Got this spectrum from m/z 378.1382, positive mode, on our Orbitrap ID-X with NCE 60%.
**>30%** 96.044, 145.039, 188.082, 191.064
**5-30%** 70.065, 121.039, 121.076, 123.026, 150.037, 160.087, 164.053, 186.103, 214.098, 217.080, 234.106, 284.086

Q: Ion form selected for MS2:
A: [M+H]+
Q: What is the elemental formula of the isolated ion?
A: C20H20N5OS+
Q: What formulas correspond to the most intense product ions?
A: 191.064 C10H11N2S+, 188.082 C10H10N3O+, 145.039 C8H5N2O+
Q: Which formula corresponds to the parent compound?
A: C20H19N5OS
Q: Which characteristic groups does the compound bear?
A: aniline nitrogen, benzene ring, pyridine, piperazine, thiazole, pyrimidine
Q: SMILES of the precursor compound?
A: Cc1cccc2sc(N3CCN(c4cc(=O)n5ccccc5n4)CC3)nc12
